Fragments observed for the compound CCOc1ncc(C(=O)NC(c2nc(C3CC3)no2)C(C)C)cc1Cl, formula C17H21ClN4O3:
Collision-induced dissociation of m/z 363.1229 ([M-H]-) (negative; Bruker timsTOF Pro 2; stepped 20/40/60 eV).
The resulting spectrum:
Major (> 30 %): 180.9817 [C7H2ClN2O2-] 199.0281 [C8H8ClN2O2-] 253.0750 [C12H14ClN2O2-] 296.0807 363.1238 [C17H20ClN4O3-] | Moderate (5–30 %): 127.9909 [C5H3ClNO-] 136.0518 [C6H6N3O-] 139.0513 156.0225 [C7H7ClNO-] 189.0663 [C10H9N2O2-] 209.0123 [C9H6ClN2O2-] 210.0201 217.0985 [C12H13N2O2-] 224.0358
Ion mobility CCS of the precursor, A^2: 196.9
